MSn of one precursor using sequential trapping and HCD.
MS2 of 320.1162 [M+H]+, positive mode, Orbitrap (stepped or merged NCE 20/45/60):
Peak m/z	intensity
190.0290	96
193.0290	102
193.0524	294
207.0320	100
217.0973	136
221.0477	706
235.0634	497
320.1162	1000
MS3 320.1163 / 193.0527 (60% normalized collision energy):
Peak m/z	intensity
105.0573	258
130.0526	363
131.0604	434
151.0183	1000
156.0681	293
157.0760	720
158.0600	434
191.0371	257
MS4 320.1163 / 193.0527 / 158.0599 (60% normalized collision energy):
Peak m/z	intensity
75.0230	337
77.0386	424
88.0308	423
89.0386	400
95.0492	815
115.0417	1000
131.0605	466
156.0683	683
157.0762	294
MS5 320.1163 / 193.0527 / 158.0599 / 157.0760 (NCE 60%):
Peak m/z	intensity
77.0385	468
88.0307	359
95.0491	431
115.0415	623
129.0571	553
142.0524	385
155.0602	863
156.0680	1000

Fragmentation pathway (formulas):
C16H19ClN3O2+, minus C6H9NO2 gives C10H10ClN2+
Question: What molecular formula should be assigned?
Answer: C16H18ClN3O2
Question: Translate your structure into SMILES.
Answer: COc1ccc2ncc(Cl)c(N(C)CC(=O)NC3CC3)c2c1
